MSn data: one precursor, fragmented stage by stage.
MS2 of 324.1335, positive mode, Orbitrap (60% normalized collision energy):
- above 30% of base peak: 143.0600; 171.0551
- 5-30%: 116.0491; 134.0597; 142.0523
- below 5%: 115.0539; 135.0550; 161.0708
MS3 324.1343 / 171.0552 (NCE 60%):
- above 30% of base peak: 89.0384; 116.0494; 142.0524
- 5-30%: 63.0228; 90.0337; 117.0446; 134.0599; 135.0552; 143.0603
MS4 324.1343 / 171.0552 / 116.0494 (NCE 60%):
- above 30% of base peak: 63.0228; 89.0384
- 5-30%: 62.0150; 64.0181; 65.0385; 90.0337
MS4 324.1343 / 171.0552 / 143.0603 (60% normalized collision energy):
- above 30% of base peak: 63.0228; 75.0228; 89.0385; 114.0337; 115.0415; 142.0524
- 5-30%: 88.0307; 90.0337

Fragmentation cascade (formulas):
C18H18N3O3+, minus C8H11NO2 gives C10H7N2O+, minus C2HNO gives C8H6N+
C18H18N3O3+, minus C8H11NO2 gives C10H7N2O+, minus CO gives C9H7N2+
adduct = [M+H]+
formula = C18H17N3O3
smiles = COc1ccc(NC(=O)c2ccc(-n3cccn3)cc2)c(OC)c1
